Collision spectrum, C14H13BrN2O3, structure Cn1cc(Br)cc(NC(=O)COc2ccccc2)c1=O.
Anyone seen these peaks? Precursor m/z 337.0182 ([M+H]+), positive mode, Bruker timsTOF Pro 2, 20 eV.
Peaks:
ABUNDANT [> 30 %]: m/z 214.982 [C7H8BrN2O+]
LESS ABUNDANT [5–30 %]: m/z 337.018 [C14H14BrN2O3+] / 107.049 [C7H7O+] / 321.006 / 242.977 [C8H8BrN2O2+] / 202.982 [C6H8BrN2O+]
CCS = 167.9
